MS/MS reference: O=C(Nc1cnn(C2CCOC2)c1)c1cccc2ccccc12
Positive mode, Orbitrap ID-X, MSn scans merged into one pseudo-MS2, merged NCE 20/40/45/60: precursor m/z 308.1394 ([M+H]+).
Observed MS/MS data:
STRONG, > 30 %:
308.1390 [C18H18N3O2+],155.0489 [C11H7O+],155.0602
MEDIUM, 5–30 %:
145.0646,71.0488 [C4H7O+],127.0541 [C10H7+],238.0974 [C14H12N3O+],95.0490,77.0385 [C6H5+],126.0463 [C10H6+],51.0229 [C4H3+]
WEAK, ≤ 5 %:
43.0541 [C3H7+],41.0384 [C3H5+],129.0696 [C10H9+],75.0229,105.0446 [C6H5N2+],117.0697,91.0541,115.0541,128.0619 [C10H8+]
